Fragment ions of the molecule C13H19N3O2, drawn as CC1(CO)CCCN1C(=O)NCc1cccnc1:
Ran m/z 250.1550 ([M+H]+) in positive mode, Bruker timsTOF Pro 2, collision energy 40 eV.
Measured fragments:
135.056 Th / 100 = C7H7N2O+, 116.108 Th / 4 = C6H14NO+, 99.081 Th / 4 = C6H11O+, 98.097 Th / 5 = C6H12N+, 93.058 Th / 25 = C6H7N+, 92.050 Th / 6 = C6H6N+, 81.070 Th / 3 = C6H9+
Collision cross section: 161.4
